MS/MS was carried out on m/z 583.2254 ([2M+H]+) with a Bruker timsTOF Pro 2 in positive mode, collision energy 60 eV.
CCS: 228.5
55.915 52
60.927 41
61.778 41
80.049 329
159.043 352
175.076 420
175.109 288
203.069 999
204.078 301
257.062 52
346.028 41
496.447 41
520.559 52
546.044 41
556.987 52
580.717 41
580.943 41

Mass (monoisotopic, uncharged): 291.1107. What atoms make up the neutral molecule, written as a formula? C15H17NO5. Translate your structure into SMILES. CC(NC(=O)C1CC1c1ccc2c(c1)OCCO2)C(=O)O.
